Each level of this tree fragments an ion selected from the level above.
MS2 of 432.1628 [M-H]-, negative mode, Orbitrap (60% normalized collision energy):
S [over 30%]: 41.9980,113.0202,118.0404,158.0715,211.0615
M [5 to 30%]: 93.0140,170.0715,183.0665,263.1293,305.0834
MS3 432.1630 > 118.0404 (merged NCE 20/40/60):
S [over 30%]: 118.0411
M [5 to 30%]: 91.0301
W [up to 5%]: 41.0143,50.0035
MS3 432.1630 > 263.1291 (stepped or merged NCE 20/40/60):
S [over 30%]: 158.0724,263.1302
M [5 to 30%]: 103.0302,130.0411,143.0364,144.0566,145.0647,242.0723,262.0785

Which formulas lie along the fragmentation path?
C24H20F2N5O- -(C18H16F2N2O)-> C6H4N3-
C24H20F2N5O- -(C8H5F2NO)-> C16H15N4-
What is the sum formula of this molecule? C24H21F2N5O. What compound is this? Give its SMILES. N(Cc1ccccc1)C1=Nc2ncccc2NC12CCN(C(=O)c1cc(F)ccc1F)C2.
